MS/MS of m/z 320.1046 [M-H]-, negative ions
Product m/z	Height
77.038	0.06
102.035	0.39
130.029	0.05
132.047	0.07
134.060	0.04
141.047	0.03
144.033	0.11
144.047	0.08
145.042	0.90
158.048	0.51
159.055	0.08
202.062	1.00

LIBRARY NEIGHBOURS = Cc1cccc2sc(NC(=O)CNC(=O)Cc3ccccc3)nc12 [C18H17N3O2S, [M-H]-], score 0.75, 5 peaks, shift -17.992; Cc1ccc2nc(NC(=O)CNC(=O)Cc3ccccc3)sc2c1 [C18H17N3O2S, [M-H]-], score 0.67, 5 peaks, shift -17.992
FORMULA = C18H15N3O3
PRECURSOR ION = C18H14N3O3-
FRAGMENTS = 202.062 C10H8N3O2-; 158.048 C9H6N2O-; 145.042 C8H5N2O-
RDBE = 13
SMILES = CNC(=O)c1cccc(C(=O)Nc2cc(-c3ccccc3)on2)c1
INSTRUMENT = Bruker timsTOF Pro 2
COLLISION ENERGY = 60 eV
CCS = 185.7
